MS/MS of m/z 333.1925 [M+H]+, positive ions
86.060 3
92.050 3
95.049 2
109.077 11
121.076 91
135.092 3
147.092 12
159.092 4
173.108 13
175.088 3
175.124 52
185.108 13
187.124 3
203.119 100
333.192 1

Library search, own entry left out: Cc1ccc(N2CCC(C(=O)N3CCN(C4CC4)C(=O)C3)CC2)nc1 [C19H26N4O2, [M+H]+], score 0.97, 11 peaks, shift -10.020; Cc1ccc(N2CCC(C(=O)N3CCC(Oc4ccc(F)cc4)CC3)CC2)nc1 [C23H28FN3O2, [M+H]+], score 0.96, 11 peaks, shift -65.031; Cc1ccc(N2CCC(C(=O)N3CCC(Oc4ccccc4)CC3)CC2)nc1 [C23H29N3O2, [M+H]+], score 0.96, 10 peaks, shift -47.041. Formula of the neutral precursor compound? C17H24N4O3. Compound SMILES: Cc1ccc(N2CCC(C(=O)N3CCOCC3C(N)=O)CC2)nc1. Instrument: Bruker timsTOF Pro 2. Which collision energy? 40 eV. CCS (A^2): 171.2.
